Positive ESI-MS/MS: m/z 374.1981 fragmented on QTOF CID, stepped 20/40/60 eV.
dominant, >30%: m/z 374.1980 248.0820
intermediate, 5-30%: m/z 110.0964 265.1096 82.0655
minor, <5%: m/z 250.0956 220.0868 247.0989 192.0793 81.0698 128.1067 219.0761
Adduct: [M+H]+
Formula: C22H23N5O
Fragments: 265.1096 C15H13N4O+, 250.0956 C15H12N3O+, 248.0820 C15H10N3O+, 247.0989 C15H11N4+, 220.0868 C14H10N3+, 110.0964 C7H12N+, 82.0655 C5H8N+
Groups: amide; tertiary amine; benzene ring; pyridine; piperidine; pyrazole
Smiles: O=C(NC1CN2CCC1CC2)c1cn(-c2ccccc2)nc1-c1cccnc1
Name: N-{1-azabicyclo[2.2.2]octan-3-yl}-1-phenyl-3-(pyridin-3-yl)-1H-pyrazole-4-carboxamide
